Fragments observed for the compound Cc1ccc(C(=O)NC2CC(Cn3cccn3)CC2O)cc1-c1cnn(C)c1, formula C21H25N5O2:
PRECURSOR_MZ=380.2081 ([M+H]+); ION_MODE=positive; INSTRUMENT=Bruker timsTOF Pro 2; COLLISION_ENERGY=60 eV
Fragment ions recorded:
ion 77.039: 18 "C6H5+"
ion 79.055: 14 "C6H7+"
ion 103.055: 30 "C8H7+"
ion 115.055: 26
ion 117.071: 31
ion 127.055: 32
ion 129.058: 7 "C9H7N+"
ion 130.066: 76 "C9H8N+"
ion 140.050: 9 "C10H6N+"
ion 142.066: 16 "C10H8N+"
ion 143.074: 32 "C10H9N+"
ion 144.082: 97 "C10H10N+"
ion 154.066: 32 "C11H8N+"
ion 155.063: 45 "C10H7N2+"
ion 156.069: 100 "C10H8N2+"
ion 169.077: 14 "C11H9N2+"
ion 170.085: 28 "C11H10N2+"
ion 171.093: 69 "C11H11N2+"
ion 173.108: 7 "C11H13N2+"
ion 199.087: 56 "C12H11N2O+"
CCS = 201.1
